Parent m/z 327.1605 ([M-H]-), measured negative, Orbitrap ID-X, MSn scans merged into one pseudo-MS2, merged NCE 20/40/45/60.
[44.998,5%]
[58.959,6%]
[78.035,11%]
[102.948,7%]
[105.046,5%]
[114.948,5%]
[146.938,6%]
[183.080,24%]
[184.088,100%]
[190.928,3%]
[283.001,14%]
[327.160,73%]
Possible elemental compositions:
C13H24N6O2S (-1.1 ppm), C15H27F3O2S (-1.9 ppm), C21H20N4 (-3.1 ppm); 19 CHNOPSFCl formulas within 5 ppm
Q: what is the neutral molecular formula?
C21H20N4
Interpreted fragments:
184.088 C11H10N3-, 183.080 C11H9N3-, 78.035 C5H4N-
How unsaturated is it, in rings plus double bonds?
14
Compound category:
Indoles and derivatives / Tryptamines and derivatives
Detected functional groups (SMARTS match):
aniline nitrogen; benzene ring; pyridine; indole
Tentative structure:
c1ccc2c(CCNc3ccc(Nc4ccncc4)cc3)c[nH]c2c1
Which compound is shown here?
Serdemetan
